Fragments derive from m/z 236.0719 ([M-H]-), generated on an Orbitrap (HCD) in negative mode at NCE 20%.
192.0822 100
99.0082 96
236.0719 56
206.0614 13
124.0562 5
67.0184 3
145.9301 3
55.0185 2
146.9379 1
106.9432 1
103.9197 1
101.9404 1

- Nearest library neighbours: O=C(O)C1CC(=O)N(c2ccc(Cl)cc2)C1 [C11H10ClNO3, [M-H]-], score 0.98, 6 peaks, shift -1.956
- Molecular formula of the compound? C12H12FNO3
- Losses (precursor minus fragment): CH2O (formaldehyde) to 206.0614, CO2 (carbon dioxide) to 192.0822
- Connectivity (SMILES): Cc1ccc(N2CC(C(=O)O)CC2=O)cc1F
